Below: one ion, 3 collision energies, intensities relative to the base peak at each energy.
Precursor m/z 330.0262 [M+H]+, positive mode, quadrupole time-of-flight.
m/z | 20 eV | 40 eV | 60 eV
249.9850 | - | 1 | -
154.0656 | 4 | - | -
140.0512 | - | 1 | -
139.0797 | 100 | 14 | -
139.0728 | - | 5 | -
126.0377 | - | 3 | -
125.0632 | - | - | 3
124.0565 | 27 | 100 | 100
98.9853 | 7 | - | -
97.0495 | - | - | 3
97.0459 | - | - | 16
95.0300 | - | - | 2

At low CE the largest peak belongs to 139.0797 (C8H10FN+); by high CE, 124.0565 (C7H7FN+) is largest.
1. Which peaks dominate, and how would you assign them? 139.0797 C8H10FN+; 124.0565 C7H7FN+; 97.0459 C6H6F+
2. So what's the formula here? C13H12FNO4S2
3. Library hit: 5-[ethyl(3-fluorophenyl)sulfamoyl]thiophene-3-carboxylic acid
4. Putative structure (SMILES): CCN(c1cccc(F)c1)S(=O)(=O)c1cc(C(=O)O)cs1
